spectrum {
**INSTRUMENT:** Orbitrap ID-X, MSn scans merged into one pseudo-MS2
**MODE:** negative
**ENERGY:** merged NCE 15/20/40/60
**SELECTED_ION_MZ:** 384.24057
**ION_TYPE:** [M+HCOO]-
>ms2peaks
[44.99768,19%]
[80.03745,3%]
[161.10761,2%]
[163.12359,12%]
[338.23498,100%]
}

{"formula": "C20H29N5", "smiles": "c1cc(CNC(c2ncc[nH]2)C2CCCCC2)cc(N2CCCC2)n1"}
